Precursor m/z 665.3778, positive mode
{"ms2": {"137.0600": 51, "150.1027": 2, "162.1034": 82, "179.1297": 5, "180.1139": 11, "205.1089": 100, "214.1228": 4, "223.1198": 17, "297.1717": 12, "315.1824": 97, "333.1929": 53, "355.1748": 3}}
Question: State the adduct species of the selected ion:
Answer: [2M+H]+
Question: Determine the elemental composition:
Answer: C17H24N4O3
Question: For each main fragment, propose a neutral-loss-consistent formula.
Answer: 315.1824 C17H23N4O2+, 205.1089 C10H13N4O+, 162.1034 C9H12N3+
Question: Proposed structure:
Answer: CCc1oc(C(=O)NCC2CC(c3nncn3C)CC2O)cc1C
Question: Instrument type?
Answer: Bruker timsTOF Pro 2
Question: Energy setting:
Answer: 60 eV
Question: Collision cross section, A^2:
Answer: 253.7
